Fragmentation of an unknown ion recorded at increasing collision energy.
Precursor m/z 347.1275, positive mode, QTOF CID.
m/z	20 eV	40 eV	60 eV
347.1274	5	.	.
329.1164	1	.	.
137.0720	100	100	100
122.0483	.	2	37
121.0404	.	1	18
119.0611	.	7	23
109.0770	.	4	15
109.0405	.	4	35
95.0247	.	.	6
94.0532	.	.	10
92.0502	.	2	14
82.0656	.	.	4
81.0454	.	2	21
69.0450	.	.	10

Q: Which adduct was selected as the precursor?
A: [M+H]+
Q: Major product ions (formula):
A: 121.0404 C6H5N2O+; 119.0611 C7H7N2+; 109.0770 C6H9N2+; 109.0405 C5H5N2O+; 94.0532 C5H6N2+; 92.0502 C6H6N+; 81.0454 C4H5N2+; 69.0450 C3H5N2+
Q: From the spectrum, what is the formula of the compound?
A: C17H19ClN4O2
Q: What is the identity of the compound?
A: N-[1-(3-chlorophenyl)-2-oxopyrrolidin-3-yl]-5-(propan-2-yl)-1H-pyrazole-4-carboxamide
Q: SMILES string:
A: CC(C)c1[nH]ncc1C(=O)NC1CCN(c2cccc(Cl)c2)C1=O
